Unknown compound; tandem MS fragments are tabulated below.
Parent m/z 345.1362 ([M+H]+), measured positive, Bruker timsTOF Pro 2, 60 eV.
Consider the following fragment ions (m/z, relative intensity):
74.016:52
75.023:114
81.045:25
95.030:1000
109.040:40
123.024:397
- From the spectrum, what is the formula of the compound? C17H17FN4O3
- Candidate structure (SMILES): COc1ccc(C(=O)N2CCN(C(=O)c3cccc(F)c3)CC2)nn1
- Exam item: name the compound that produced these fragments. 3-[4-(3-fluorobenzoyl)piperazine-1-carbonyl]-6-methoxypyridazine
